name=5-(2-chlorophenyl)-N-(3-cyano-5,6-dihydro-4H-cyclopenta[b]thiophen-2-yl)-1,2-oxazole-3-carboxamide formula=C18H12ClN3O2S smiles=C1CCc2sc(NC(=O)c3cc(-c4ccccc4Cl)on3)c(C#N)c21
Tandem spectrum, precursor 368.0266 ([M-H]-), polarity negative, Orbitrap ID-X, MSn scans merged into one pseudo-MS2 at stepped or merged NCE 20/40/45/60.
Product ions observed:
strong (>30%): 187.033
medium (5-30%): 41.003 65.998 145.077 178.006 191.082 368.026
weak (<5%): 41.998 117.046 146.007 160.022 161.018 163.087
